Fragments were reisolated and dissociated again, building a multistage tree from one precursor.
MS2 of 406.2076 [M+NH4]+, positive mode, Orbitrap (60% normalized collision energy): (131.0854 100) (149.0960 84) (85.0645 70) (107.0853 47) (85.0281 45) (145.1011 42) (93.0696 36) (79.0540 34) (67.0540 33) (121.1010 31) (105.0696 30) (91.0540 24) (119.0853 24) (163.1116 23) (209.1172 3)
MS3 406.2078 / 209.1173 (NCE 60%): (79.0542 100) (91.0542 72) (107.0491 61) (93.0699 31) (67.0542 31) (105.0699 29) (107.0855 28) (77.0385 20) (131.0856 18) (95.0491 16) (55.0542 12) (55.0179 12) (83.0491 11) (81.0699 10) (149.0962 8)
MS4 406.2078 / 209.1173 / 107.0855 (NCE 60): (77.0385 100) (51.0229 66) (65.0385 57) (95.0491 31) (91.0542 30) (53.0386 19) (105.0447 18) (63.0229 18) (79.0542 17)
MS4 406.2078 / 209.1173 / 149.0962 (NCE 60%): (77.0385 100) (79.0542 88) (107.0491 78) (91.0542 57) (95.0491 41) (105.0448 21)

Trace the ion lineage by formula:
C18H32NO9+, minus C6H15NO6 gives C12H17O3+, minus C4H6O3 gives C8H11+
C18H32NO9+, minus C6H15NO6 gives C12H17O3+, minus C2H4O2 gives C10H13O+
Formula	C18H28O9
Smiles	O=C(O)CC1CCC(=O)C1CC=CCCOC1OC(CO)C(O)C(O)C1O
